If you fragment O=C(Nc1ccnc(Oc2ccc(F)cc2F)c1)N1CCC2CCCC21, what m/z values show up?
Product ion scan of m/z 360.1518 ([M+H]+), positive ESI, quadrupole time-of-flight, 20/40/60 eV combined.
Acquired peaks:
91.0299 (38), 95.0863 (78), 112.1128 (122), 119.0248 (182), 138.0922 (34), 224.0530 (29), 229.0419 (35), 249.0485 (999), 360.1530 (466)
